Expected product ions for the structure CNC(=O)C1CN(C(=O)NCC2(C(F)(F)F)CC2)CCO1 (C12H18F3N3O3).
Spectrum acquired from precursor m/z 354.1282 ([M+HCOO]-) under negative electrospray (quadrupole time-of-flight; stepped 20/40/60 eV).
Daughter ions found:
peak | M/Z | norm. int.
1 | 86.0246 | 85
2 | 88.0404 | 61
3 | 100.0405 | 59
4 | 109.0407 | 49
5 | 125.0721 | 129
6 | 143.0828 | 971
7 | 207.0749 | 38
8 | 308.1228 | 999
